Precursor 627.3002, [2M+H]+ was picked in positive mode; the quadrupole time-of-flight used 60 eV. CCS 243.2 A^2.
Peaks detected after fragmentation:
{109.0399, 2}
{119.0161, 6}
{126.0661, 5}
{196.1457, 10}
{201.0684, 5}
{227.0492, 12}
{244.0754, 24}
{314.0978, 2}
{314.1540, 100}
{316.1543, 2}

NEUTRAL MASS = 313.1460
FORMULA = C14H23N3O3S
GROUPS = amide, sulfone, pyrazole
SMILES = Cc1c(C(=O)NCC(C)(C)C)cnn1C1CCS(=O)(=O)C1
NAME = N-(2,2-dimethylpropyl)-1-(1,1-dioxo-1lambda6-thiolan-3-yl)-5-methyl-1H-pyrazole-4-carboxamide
